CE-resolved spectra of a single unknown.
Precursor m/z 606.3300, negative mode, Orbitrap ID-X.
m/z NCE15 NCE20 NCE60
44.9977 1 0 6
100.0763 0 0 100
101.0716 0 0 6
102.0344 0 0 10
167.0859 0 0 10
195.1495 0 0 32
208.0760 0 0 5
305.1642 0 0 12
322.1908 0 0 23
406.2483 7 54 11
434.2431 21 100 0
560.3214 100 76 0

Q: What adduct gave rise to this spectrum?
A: [M+HCOO]-
Q: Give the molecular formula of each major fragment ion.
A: 434.2431 C26H32N3O3-; 406.2483 C25H32N3O2-; 195.1495 C11H19N2O-; 102.0344 C7H4N-; 100.0763 C5H10NO-
Q: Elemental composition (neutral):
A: C32H43N5O4
Q: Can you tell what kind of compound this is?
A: Carboxylic acids and derivatives / Amino acids, peptides, and analogues
Q: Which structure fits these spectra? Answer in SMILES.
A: CNC(C)C(=O)NC1CN(C(=O)CC(C)C)CCC2CCC(C(=O)NC(c3ccccc3)c3ccccc3)N2C1=O
